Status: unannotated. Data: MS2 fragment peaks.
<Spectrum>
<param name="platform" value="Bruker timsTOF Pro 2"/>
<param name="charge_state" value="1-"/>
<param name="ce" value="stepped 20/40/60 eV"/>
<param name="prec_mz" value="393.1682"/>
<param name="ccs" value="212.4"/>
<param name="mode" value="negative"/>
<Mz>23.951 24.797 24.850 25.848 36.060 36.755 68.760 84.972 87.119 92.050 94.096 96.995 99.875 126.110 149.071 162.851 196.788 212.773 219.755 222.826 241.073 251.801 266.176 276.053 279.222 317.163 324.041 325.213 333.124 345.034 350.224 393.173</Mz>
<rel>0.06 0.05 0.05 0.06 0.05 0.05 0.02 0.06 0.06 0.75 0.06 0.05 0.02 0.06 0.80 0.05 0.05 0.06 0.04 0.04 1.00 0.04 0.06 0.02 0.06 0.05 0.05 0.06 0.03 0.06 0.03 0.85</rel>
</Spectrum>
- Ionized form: [M-H]-
- Mass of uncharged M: 394.1753
- The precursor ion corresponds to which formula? C20H21N6O3-
- Assign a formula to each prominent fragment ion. 241.073 C12H9N4O2-; 149.071 C8H9N2O-; 92.050 C6H6N-
- Fragment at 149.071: C8H9N2O-
- The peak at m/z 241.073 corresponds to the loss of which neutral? C8H12N2O
- Write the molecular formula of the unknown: C20H22N6O3
- Unsaturation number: 13
- Which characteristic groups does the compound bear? amide; benzene ring; pyrazole; pyrimidine
- Molecular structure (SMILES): CNC(=O)c1ccc(NC(=O)CCc2c(C)nc3c(C(N)=O)cnn3c2C)cc1
